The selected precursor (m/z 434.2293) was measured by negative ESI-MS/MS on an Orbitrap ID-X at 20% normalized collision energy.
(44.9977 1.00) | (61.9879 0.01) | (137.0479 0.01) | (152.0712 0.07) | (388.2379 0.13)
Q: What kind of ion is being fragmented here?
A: [M+HCOO]-
Q: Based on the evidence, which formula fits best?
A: C21H31N3O4
Q: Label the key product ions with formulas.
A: 152.0712 C8H10NO2-
Q: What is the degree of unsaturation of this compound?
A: 8
Q: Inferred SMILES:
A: COc1cccc(NC(=O)NC2CC3CCC(C2)N3C2CCOCC2)c1OC
